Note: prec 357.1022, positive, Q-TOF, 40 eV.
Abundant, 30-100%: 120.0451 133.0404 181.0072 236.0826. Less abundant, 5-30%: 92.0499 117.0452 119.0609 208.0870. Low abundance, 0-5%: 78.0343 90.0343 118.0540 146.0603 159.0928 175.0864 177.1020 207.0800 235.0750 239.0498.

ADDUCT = [M+H]+
FORMULA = C17H16N4O3S
SMILES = C=CCNC(=O)c1ccccc1NS(=O)(=O)c1c[nH]c2ncccc12
